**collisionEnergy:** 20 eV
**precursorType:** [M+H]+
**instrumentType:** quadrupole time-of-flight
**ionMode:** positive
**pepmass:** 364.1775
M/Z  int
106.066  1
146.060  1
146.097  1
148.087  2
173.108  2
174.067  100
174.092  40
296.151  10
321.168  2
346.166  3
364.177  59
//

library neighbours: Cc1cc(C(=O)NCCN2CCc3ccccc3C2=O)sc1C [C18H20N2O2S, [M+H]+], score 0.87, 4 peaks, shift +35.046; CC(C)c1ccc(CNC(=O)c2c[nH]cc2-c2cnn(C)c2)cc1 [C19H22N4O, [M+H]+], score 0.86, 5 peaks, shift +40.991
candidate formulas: C17H22FN5O3 (-1.2 ppm), C20H21N5O2 (+1.9 ppm), C14H23F2N5O4 (-4.4 ppm), C17H31ClNO3P (-7.7 ppm), C12H28ClF2N5OS (+8.6 ppm); 57 CHNOPSFCl formulas within 10 ppm
formula: C20H21N5O2
fragments: 296.151 C16H18N5O+; 174.092 C11H12NO+; 174.067 C9H8N3O+
smiles: Cc1nn(C)c2ncc(C(=O)NCc3cccc(NC(=O)C4CC4)c3)cc12
